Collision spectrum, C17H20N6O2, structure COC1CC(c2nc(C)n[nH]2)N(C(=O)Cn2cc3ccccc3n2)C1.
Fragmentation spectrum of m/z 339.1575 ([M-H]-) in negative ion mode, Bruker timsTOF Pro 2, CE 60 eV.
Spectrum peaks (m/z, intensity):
strong (>30%): 122.072 107.037 149.083 147.068 117.046
medium (5-30%): 181.110 101.040 132.057 120.056 82.041 123.067 121.064
CCS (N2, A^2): 185.8
